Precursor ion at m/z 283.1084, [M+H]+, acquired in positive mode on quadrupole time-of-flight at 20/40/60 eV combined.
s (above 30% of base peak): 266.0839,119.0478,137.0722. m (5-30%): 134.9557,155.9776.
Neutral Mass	282.1004
Formula	C16H14N2O3
Precursor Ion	C16H15N2O3+
Groups	amide; benzene ring
Smiles	NC(=O)c1cccc(NC(=O)C2COc3ccccc32)c1
